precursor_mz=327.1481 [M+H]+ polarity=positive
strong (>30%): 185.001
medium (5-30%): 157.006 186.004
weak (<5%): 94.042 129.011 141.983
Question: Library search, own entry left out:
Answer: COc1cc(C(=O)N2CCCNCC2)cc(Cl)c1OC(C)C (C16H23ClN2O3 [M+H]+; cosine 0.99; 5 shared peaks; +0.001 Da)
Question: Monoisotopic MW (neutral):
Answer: 326.1397
Question: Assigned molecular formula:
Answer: C16H23ClN2O3
Question: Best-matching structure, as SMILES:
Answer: COc1cc(C(=O)N2CCNC(C)C2)cc(Cl)c1OC(C)C
Question: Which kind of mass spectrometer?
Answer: Bruker timsTOF Pro 2
Question: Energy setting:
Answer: 40 eV
Question: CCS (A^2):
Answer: 181.2
